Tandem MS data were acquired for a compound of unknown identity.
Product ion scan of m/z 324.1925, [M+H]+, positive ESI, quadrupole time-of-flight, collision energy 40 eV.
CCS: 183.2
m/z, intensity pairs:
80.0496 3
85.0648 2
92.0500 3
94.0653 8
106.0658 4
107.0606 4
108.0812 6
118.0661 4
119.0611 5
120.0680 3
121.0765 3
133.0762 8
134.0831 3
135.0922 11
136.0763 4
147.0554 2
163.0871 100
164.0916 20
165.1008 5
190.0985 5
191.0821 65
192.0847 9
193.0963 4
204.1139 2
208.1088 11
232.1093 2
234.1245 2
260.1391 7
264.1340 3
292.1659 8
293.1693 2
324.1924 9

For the [M+H]+ case the neutral comes to 324.1925 - 1.0073 = 323.1852 Da.
Mass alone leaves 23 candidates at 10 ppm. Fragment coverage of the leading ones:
C16H25N3O4 +2.2 ppm, 94%
C14H22FN7O -5.5 ppm, 90%
C15H28F2NO2P +8.2 ppm, 74%
The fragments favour C16H25N3O4 (+2.2 ppm; RDBE 6).
Taking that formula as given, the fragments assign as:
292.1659 C15H22N3O3+, loss of methanol (CH4O)
260.1391 C14H18N3O2+, loss of C2H8O2
208.1088 C10H14N3O2+, loss of C6H12O2
191.0821 C10H11N2O2+, loss of C6H15NO2
190.0985 C10H12N3O+, loss of C6H14O3
163.0871 C9H11N2O+, loss of C7H15NO3
135.0922 C8H11N2+, loss of C8H15NO4
133.0762 C8H9N2+, loss of C8H17NO4
119.0611 C7H7N2+, loss of C9H19NO4
Bond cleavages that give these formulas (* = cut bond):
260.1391 *CCC(C*)NC(=O)c1cncc(N2CCOCC2)c1
208.1088 *NC(=O)c1cncc(N2CCOCC2)c1
191.0821 *C(=O)c1cncc(N2CCOCC2)c1
163.0871 *c1cncc(N2CCOCC2)c1
Confirmed: COCCC(COC)NC(=O)c1cncc(N2CCOCC2)c1 (C16H25N3O4).
